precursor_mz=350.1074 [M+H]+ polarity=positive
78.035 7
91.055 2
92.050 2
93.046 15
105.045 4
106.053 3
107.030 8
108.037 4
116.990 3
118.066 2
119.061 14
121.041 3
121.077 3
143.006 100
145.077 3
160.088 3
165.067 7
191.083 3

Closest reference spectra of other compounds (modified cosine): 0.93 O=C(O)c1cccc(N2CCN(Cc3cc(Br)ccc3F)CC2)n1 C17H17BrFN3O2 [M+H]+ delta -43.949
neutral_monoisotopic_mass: 349.0993
Formula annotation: C17H17ClFN3O2
Formula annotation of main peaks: 165.067 C8H9N2O2+, 143.006 C7H5ClF+, 107.030 C7H4F+
List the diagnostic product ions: 91.055 = benzyl/tropylium
Structural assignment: O=C(O)c1cccc(N2CCN(Cc3c(F)cccc3Cl)CC2)n1
Instrument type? Bruker timsTOF Pro 2
Collision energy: 60 eV
Collision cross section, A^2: 176.3
